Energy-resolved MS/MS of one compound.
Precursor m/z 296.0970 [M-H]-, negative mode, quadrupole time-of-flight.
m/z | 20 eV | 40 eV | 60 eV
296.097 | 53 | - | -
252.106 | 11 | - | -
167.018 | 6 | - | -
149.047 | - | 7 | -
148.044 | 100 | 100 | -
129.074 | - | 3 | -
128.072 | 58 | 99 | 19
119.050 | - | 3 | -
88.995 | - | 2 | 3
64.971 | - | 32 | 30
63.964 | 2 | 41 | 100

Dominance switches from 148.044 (C5H10NO2S-) to 63.964 (O2S-) across the collision energy range.
FORMULA	C14H19NO4S
SMILES	O=C(O)C1CCCN(S(=O)(=O)CCc2ccccc2)C1
